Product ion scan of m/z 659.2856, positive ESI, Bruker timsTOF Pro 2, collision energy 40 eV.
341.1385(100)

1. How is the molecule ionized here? [2M+Na]+
2. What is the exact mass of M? 318.1492
3. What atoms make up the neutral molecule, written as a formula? C16H19FN4O2
4. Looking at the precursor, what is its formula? C32H38F2N8NaO4+
5. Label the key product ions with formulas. 341.1385 C16H19FN4NaO2+
